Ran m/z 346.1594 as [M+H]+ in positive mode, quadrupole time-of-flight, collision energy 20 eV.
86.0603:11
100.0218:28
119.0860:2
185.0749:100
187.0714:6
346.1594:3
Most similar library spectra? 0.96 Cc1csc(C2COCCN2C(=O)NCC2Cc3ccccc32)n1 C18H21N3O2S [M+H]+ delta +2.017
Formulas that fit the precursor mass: C15H24FN3O3S (-0.3 ppm), C11H23N9S2 (+1.0 ppm), C18H23N3O2S (+3.0 ppm), C20H21F2NO2 (-5.5 ppm); 58 CHNOPSFCl formulas within 10 ppm
Top-ranked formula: C18H23N3O2S
SMILES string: CCc1ccccc1CNC(=O)N1CCOCC1c1nc(C)cs1
